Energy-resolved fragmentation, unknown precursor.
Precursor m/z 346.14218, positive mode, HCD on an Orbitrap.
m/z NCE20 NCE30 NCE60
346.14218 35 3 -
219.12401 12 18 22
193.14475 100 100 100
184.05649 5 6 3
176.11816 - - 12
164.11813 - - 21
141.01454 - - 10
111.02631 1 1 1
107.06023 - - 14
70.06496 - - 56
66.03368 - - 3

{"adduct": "[M+H]+", "fragments": "219.12401 C11H15N4O+; 193.14475 C10H17N4+; 176.11816 C10H14N3+; 164.11813 C9H14N3+; 107.06023 C6H7N2+; 70.06496 C4H8N+", "formula": "C17H20ClN5O", "smiles": "Cc1cc(N2CCCC2)nc(CNC(=O)Nc2ccccc2Cl)n1"}
